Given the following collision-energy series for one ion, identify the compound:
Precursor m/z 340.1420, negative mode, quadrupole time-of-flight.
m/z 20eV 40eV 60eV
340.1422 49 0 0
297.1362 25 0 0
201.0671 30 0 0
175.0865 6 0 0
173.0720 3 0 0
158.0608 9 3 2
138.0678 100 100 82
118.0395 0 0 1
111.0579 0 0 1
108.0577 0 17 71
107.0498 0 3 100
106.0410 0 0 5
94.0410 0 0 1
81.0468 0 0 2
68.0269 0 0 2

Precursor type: [M-H]-. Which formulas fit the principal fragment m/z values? 297.1362 C16H17N4O2-; 201.0671 C11H9N2O2-; 138.0678 C6H8N3O-; 108.0577 C5H6N3-. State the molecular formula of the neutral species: C17H19N5O3. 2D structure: COCc1cc(NC(=O)N2CCc3c(cccc3C(N)=O)C2)ncn1.
